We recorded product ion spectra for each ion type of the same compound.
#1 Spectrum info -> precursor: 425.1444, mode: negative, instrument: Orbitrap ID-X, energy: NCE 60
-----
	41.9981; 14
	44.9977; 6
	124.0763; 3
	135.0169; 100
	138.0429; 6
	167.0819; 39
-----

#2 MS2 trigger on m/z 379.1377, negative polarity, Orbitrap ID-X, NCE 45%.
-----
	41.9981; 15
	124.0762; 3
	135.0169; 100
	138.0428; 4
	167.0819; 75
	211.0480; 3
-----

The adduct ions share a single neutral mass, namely 380.1462 from 425.1444 as [M+HCOO]-, 380.1450 from 379.1377 as [M-H]-.
Proposed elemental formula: C18H19F3N4O2
What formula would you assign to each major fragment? from the [M+HCOO]- precursor, 167.0819 C8H11N2O2-, 138.0429 C6H6N2O2-, 135.0169 C4H2F3N2-, 124.0763 C7H10NO-, 41.9981 CNO-
Suggested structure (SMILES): N(C)C(=O)C1(NC(=O)c2cccc(-n3nccc3C(F)(F)F)c2)CCCC1
